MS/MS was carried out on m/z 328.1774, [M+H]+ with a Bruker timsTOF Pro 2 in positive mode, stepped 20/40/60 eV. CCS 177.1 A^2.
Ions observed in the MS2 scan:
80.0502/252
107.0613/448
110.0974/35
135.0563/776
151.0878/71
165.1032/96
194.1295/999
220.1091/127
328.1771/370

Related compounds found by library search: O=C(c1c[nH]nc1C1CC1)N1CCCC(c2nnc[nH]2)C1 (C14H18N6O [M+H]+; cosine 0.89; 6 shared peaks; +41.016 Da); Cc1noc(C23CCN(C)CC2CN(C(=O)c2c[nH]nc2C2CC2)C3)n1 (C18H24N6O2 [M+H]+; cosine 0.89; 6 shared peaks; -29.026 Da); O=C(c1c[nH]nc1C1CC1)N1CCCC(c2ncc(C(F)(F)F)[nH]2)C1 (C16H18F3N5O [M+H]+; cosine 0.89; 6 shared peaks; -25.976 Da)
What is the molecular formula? C17H21N5O2
Identify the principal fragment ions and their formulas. 194.1295 C10H16N3O+; 135.0563 C7H7N2O+; 107.0613 C6H7N2+
Structure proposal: O=C(c1c[nH]nc1C1CC1)N1CC2CCCC2(c2nnc(C)o2)C1
